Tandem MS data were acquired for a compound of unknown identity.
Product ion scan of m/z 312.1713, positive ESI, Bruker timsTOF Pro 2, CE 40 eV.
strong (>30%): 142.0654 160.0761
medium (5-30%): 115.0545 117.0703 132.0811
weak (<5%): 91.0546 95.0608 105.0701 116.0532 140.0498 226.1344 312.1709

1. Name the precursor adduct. [M+H]+
2. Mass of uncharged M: 311.1634
3. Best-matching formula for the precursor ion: C18H22N3O2+
4. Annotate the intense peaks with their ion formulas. 160.0761 C10H10NO+, 142.0654 C10H8N+, 132.0811 C9H10N+, 117.0703 C9H9+, 115.0545 C9H7+
5. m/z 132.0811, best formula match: C9H10N+
6. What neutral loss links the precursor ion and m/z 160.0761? C8H12N2O
7. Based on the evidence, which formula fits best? C18H21N3O2
8. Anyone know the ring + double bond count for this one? 10
9. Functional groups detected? amide, benzene ring, pyrazole
10. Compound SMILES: Cn1cc(C2OCCC2C(=O)N2CCc3ccccc3C2)cn1
11. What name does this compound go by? 2-[(2S,3S)-2-(1-methyl-1H-pyrazol-4-yl)oxolane-3-carbonyl]-1,2,3,4-tetrahydroisoquinoline
